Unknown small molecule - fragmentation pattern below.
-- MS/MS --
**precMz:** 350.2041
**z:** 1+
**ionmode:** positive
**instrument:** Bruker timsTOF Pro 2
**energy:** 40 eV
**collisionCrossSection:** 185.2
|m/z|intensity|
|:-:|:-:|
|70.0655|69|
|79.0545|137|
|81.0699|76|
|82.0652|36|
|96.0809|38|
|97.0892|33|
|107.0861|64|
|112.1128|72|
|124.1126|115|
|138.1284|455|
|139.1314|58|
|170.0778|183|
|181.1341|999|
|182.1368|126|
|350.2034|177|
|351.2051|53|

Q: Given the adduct [M+H]+, what is the neutral mass? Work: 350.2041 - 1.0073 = 349.1968 Da.
Taking C19H25F2N3O from the 28 candidates at 10 ppm (+0.7 ppm error, RDBE 8).
Fragments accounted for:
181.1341 C10H17N2O+, loss of C9H9F2N
170.0778 C9H10F2N+, loss of C10H16N2O
138.1284 C9H16N+, loss of C10H10F2N2O
124.1126 C8H14N+, loss of C11H12F2N2O
112.1128 C7H14N+, loss of C12H12F2N2O
81.0699 C6H9+, loss of C13H17F2N3O
79.0545 C6H7+, loss of C13H19F2N3O
Substructures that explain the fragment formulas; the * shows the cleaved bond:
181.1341 *C(=O)NC1CC2CCCC(C1)N2C
170.0778 *NC1CC1c1cccc(F)c1F
138.1284 *C1CC2CCCC(C1)N2C
The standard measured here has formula C19H25F2N3O and structure C1C(NC(=O)NC2CC3CCCC(C2)N3C)C1c1cccc(F)c1F.
